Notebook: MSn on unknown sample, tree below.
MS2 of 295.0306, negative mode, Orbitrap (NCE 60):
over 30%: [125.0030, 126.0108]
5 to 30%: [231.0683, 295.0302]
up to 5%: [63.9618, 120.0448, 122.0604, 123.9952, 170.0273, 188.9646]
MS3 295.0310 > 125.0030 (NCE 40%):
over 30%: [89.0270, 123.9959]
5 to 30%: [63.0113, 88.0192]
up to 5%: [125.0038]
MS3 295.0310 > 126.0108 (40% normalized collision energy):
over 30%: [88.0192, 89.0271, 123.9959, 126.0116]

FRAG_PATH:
C13H12ClN2O2S- -(C7H7NO2S)-> C6H5ClN-
What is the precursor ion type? [M-H]-. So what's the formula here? C13H13ClN2O2S. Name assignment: 3-Amino-N-(4-chloro-phenyl)-4-methyl-benzenesulfonamide. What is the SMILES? Cc1ccc(S(=O)(=O)Nc2ccc(Cl)cc2)cc1N.
